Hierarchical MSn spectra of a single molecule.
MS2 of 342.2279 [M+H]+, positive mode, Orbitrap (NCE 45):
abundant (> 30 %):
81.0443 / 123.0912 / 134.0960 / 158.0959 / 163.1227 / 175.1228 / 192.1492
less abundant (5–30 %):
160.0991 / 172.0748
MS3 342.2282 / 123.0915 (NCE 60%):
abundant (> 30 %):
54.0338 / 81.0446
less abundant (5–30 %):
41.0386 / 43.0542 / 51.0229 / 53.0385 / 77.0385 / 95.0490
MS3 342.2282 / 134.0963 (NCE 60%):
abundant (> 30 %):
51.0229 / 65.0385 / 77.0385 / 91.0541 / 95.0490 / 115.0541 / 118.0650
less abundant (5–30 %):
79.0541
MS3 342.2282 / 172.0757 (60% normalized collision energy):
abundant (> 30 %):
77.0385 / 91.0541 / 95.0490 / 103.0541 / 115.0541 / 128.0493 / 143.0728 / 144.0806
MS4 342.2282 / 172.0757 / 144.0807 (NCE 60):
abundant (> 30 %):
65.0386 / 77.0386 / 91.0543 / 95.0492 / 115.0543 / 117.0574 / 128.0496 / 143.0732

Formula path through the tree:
C19H28N5O+, minus C12H17N3O gives C7H11N2+
C19H28N5O+, minus C10H16N4O gives C9H12N+
Elemental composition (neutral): C19H27N5O. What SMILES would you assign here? CC(C)n1ccc(CC(=O)N2CCc3nc(C(C)(C)C)ncc3C2)n1.
